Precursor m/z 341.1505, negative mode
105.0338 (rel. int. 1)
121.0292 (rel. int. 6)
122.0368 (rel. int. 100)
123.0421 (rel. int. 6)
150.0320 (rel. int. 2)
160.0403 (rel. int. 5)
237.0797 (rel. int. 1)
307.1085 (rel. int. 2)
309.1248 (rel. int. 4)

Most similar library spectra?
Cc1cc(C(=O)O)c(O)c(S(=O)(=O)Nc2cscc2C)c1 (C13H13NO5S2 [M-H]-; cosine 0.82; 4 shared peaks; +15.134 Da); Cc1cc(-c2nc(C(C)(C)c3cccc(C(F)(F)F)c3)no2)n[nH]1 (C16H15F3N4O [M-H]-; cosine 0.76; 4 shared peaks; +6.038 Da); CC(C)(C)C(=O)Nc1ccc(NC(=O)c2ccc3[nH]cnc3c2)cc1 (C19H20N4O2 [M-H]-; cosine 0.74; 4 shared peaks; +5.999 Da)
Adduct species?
[M-H]-
Candidate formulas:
C19H22N2O4 (-0.5 ppm), C7H19F5N8O2 (+7.8 ppm), C15H32ClO2PS (+8.4 ppm); 59 CHNOPSFCl formulas within 10 ppm
Neutral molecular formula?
C19H22N2O4
Peak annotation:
160.0403 C9H6NO2-, 122.0368 C7H6O2-, 121.0292 C7H5O2-
Does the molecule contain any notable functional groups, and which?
amide; phenol; methoxy; benzene ring
Propose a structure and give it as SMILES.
COc1cc(C)cc(C(=O)NCc2ccc(C(=O)N(C)C)cc2)c1O
Which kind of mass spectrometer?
Bruker timsTOF Pro 2
Collision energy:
60 eV
Collision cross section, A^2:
194.8
